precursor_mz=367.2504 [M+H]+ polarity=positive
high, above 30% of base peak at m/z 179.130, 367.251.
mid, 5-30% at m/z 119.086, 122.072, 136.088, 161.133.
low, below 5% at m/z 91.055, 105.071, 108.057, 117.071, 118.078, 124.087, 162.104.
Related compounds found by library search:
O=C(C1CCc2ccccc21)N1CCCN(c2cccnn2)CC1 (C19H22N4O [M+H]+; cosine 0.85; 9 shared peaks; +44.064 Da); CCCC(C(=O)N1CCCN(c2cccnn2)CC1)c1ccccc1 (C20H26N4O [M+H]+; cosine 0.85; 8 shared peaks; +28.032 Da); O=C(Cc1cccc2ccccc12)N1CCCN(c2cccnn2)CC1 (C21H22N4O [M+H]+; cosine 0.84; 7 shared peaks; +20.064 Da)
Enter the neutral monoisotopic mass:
366.2420
Give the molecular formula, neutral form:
C22H30N4O
Neutral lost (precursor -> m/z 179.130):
C13H16O
Annotated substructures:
amide, benzene ring
Predicted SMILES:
c1cc(C(C)C(=O)N2CCCN(c3cccnn3)CC2)ccc1CC(C)C
Instrument:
Bruker timsTOF Pro 2
Energy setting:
20/40/60 eV combined
Collision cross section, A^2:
184.9
